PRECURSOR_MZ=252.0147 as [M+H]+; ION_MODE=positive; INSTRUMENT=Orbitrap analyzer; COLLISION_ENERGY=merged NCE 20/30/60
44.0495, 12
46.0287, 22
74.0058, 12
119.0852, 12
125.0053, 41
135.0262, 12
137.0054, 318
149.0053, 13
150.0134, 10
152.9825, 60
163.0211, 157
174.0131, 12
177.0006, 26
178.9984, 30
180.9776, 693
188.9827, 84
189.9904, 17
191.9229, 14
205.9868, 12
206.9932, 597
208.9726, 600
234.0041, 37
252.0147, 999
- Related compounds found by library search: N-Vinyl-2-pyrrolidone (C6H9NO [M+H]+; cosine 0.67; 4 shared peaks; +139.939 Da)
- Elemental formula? C11H9NO2S2
- Enter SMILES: O=C1NCCSc2c1sc1ccc(O)cc21
- Proper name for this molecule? kb NB 142-70
